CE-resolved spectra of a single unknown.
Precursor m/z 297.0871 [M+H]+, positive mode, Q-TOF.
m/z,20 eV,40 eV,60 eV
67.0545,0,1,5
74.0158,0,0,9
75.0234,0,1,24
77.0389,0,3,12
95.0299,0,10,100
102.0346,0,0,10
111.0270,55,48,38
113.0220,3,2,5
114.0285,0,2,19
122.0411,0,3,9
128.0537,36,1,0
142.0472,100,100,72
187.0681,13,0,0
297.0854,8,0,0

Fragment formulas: 187.0681 C8H9F2N2O+; 142.0472 C7H6F2N+; 114.0285 C6H4F2+; 77.0389 C6H5+; 75.0234 C6H3+. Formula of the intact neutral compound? C14H14F2N2OS. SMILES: O=C(CNc1cc(F)ccc1F)NCCc1cccs1.
